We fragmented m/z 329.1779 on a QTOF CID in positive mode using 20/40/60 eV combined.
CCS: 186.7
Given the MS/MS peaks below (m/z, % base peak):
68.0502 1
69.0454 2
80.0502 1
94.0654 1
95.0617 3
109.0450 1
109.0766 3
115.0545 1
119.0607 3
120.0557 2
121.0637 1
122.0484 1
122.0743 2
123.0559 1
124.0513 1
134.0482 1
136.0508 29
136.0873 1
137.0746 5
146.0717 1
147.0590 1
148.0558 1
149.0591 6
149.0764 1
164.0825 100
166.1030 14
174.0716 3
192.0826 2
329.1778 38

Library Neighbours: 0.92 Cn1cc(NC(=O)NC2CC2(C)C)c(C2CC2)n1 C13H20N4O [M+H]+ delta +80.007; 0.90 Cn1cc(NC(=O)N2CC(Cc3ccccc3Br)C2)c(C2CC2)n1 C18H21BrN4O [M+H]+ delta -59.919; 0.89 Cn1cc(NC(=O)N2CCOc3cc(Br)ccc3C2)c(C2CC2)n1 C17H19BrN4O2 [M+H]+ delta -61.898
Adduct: [M+H]+
Candidate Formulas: C18H21FN4O (+2.1 ppm), C10H25FN6O3S (+4.1 ppm), C13H21F5N4 (+6.1 ppm), C15H25FN4OS (-8.2 ppm), C13H28O9 (-8.3 ppm); 39 CHNOPSFCl formulas within 10 ppm
Formula: C18H21FN4O
Precursor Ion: C18H22FN4O+
Rdbe: 10
Smiles: Cc1cc(F)cc2c1CN(C(=O)Nc1cn(C)nc1C1CC1)CC2
